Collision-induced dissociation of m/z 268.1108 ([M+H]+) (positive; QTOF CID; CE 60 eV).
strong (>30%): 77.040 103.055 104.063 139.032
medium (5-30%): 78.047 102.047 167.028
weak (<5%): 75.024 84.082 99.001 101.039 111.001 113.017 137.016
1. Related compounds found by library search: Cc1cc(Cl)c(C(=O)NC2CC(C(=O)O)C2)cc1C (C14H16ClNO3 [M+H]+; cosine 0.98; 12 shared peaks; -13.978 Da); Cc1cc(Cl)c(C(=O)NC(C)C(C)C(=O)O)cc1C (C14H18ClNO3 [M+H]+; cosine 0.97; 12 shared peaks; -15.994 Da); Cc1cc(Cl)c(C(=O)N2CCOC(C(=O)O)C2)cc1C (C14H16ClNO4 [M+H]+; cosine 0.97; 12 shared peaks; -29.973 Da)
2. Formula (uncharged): C14H18ClNO2
3. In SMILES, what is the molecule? C(O)C1CCCN1C(=O)c1cc(C)c(C)cc1Cl
4. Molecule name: [1-(2-chloro-4,5-dimethylbenzoyl)pyrrolidin-2-yl]methanol
